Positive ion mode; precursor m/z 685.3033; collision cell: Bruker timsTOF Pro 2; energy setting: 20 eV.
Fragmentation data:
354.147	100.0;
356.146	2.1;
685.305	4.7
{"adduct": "[2M+Na]+", "formula": "C14H25N3O4S"}
